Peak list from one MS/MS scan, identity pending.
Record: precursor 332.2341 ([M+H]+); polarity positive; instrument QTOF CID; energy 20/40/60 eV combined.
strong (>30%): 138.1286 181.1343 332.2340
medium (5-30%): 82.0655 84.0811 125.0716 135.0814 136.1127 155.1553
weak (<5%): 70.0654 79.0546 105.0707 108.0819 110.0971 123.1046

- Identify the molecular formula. C19H29N3O2
- What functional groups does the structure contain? methoxy, tertiary amine, urea, benzene ring, piperidine
- Enter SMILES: C=C(C)CN1CCC(NC(=O)NCCc2ccc(OC)cc2)CC1
- Identify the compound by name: 3-[2-(4-methoxyphenyl)ethyl]-1-[1-(2-methylprop-2-en-1-yl)piperidin-4-yl]urea
